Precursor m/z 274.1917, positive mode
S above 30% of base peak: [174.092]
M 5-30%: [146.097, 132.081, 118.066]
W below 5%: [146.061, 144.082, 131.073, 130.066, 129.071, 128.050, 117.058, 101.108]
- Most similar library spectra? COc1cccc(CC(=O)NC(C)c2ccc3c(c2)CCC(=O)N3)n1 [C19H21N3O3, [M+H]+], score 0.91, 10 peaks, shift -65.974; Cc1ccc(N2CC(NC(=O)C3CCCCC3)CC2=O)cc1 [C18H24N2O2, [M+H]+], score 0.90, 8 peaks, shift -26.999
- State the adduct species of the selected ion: [M+H]+
- What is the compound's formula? C16H23N3O
- Assign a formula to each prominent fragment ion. 174.092 C11H12NO+, 146.097 C10H12N+, 132.081 C9H10N+, 131.073 C9H9N+, 130.066 C9H8N+, 118.066 C8H8N+, 117.058 C8H7N+, 101.108 C5H13N2+
- Which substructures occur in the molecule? lactam; secondary amine; benzene ring; pyrrolidine
- What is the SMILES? CC(NCC1CCNC1)c1ccc2c(c1)CCC(=O)N2
- Instrument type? Bruker timsTOF Pro 2
- Which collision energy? stepped 20/40/60 eV
- Collision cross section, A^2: 172.0
